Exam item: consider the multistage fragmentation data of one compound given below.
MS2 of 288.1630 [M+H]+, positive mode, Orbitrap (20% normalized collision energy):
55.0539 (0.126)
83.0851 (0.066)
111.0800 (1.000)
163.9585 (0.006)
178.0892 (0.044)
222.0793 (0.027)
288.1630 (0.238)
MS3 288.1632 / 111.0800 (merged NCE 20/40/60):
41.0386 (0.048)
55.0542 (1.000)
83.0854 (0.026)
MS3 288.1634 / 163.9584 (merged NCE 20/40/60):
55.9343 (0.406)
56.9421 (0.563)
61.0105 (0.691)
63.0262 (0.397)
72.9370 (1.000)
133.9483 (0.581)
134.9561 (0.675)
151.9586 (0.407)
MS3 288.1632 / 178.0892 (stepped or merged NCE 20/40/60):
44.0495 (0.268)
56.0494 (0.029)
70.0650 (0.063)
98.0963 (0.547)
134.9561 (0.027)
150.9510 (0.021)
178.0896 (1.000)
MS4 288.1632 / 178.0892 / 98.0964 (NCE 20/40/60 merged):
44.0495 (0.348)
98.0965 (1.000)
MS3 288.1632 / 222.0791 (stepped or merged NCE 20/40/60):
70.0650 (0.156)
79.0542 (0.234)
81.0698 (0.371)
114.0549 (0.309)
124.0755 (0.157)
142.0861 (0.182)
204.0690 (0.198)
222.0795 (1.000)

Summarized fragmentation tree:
C14H26NO3S+, minus C7H15NO2S gives C7H11O+
C14H26NO3S+, minus C7H10O gives C7H16NO2S+, minus CH4O2S gives C6H12N+
- Write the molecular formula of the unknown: C14H25NO3S
- Suggested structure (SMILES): O=S(C)(=O)C1CCCN(C(=O)C2(CCC)CC2)CC1
